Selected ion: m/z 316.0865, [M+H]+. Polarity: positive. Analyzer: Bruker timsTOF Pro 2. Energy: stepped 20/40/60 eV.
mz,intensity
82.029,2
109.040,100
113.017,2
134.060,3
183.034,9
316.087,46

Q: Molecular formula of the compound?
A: C14H13N5O2S
Q: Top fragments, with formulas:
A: 109.040 C5H5N2O+
Q: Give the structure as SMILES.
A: COc1ccc(-c2nsc(NC(=O)c3cnn(C)c3)n2)cc1
